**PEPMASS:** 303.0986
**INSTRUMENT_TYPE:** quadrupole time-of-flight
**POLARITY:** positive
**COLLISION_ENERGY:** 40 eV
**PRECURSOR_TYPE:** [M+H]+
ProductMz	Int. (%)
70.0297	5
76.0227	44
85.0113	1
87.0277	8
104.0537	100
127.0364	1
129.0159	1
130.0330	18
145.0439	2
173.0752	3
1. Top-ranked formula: C13H16F2N2O2S
2. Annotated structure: c1cc(OCCNC(=O)N2CCSCC2)c(F)cc1F
